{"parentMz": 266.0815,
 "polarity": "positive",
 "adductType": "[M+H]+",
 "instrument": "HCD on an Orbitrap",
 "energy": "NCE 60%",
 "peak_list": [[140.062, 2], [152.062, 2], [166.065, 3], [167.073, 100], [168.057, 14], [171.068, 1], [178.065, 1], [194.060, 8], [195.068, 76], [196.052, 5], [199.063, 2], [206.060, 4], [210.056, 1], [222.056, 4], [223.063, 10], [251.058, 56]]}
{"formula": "C16H11NO3", "class": "Alkaloids and derivatives > Aristolactams", "smiles": "O(C)c1cc2c3c(cc4ccccc4c3c1O)NC2=O", "name": "Piperolactam A"}
